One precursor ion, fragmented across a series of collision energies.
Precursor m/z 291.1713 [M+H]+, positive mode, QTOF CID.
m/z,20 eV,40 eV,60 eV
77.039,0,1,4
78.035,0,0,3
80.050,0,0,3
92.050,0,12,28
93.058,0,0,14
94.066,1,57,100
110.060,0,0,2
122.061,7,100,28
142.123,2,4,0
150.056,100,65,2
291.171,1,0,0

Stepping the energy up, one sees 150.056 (C8H8NO2+) lose its lead to 94.066 (C6H8N+).
Question: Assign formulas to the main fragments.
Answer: 150.056 C8H8NO2+; 122.061 C7H8NO+; 94.066 C6H8N+; 93.058 C6H7N+; 92.050 C6H6N+
Question: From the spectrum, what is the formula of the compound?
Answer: C16H22N2O3
Question: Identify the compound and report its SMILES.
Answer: Cc1ccn(CC(=O)N2CCC3(CCCOC3)C2)c(=O)c1
